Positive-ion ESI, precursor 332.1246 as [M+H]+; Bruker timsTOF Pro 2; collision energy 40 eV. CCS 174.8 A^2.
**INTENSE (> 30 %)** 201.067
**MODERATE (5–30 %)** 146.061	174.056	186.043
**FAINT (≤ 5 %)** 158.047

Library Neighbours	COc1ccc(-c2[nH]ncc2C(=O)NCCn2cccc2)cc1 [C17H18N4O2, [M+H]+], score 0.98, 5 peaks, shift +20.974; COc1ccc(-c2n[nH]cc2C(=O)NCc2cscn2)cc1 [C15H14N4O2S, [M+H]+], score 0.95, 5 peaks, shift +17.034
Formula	C16H17N3O5
Fragments	201.067 C11H9N2O2+, 186.043 C10H6N2O2+, 158.047 C9H6N2O+
Smiles	c1(-c2n[nH]cc2C(=O)N2CCOC(C(=O)O)C2)ccc(OC)cc1
Name	4-[3-(4-methoxyphenyl)-1H-pyrazole-4-carbonyl]morpholine-2-carboxylic acid
